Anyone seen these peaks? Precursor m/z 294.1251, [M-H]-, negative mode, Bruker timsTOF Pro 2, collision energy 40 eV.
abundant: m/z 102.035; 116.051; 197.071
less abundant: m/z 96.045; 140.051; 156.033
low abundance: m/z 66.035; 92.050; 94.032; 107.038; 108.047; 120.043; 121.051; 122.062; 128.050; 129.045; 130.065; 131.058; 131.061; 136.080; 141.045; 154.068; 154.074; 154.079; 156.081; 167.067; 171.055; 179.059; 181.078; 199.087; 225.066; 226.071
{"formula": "C17H17N3O2", "smiles": "CC#CCNC(=O)C1CCC(=O)N1Cc1cccc(C#N)c1"}
